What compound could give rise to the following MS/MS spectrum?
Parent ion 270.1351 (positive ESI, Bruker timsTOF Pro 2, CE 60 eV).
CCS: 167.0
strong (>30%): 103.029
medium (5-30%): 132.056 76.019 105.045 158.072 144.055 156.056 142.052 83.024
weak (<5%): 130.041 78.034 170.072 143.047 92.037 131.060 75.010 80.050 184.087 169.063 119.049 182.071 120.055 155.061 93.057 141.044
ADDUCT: [M+H]+
FORMULA: C14H15N5O
SMILES: Cc1noc(C2CCN(c3ccc(C#N)cn3)CC2)n1
